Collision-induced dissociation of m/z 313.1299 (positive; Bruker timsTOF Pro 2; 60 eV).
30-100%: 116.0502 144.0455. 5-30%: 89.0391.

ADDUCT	[M+H]+
NEUTRAL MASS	312.1222
CANDIDATE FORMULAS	C16H16N4O3 (+1.2 ppm), C13H20N4O3S (-9.6 ppm), C12H12N10O (+9.8 ppm); 42 CHNOPSFCl formulas within 10 ppm
FORMULA	C16H16N4O3
PRECURSOR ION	C16H17N4O3+
GROUPS	amide, benzene ring, indole, pyrazole
SMILES	O=C(NC1COCC1Oc1cn[nH]c1)c1ccc2cc[nH]c2c1
NAME	N-[(3S,4S)-4-(1H-pyrazol-4-yloxy)oxolan-3-yl]-1H-indole-6-carboxamide
